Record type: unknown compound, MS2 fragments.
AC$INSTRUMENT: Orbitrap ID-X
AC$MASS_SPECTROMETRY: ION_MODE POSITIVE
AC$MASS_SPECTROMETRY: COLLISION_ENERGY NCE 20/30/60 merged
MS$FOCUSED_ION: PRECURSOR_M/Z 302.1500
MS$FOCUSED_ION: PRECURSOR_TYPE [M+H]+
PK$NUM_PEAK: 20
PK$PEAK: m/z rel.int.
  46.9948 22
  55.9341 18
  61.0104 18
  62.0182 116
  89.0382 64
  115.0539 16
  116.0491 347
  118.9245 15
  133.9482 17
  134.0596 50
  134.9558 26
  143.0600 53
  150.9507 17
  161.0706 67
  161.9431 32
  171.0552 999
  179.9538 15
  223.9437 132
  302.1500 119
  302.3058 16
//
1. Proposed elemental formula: C16H19N3O3
2. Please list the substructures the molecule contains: amide; alcohol; benzene ring; morpholine; pyrazole
3. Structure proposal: CC1COC(CO)CN1C(=O)c1ccc(-c2cn[nH]c2)cc1
